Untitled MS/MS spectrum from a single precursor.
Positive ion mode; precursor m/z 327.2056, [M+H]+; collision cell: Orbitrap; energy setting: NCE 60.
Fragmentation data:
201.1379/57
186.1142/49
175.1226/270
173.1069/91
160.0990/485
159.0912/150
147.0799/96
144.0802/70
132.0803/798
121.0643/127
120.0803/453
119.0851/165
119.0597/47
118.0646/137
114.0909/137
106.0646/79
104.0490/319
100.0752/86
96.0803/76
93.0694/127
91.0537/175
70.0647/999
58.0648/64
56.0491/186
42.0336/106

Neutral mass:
326.1994
Precursor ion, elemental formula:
C20H27N2O2+
Fragmentation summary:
175.1226 C11H15N2+; 160.0990 C10H12N2+; 132.0803 C9H10N+; 120.0803 C8H10N+; 104.0490 C7H6N+; 91.0537 C7H7+; 70.0647 C4H8N+; 56.0491 C3H6N+
What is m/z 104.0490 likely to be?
C7H6N+
Which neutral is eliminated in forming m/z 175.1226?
C9H12O2
Suggest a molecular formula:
C20H26N2O2
What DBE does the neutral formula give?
9
Substructures:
alcohol; tertiary amine; aniline nitrogen; benzene ring; piperazine
Which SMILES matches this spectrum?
Cc1ccc(OCC(O)CN2CCN(c3ccccc3)CC2)cc1
